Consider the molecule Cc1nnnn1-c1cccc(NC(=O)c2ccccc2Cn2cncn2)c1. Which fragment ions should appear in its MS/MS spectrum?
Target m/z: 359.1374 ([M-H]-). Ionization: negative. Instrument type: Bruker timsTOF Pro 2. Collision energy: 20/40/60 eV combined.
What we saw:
strong (>30%): 68.0263 [C2H2N3-] 359.1385 [C18H15N8O-]
medium (5-30%): 131.0609 234.1041 262.0993 [C16H12N3O-] 290.1059 [C16H12N5O-] 331.1323
weak (<5%): 156.0558 [C9H6N3-] 218.0746 232.0882 246.0790 [C14H8N5-] 247.0746
Ion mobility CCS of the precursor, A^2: 188.1
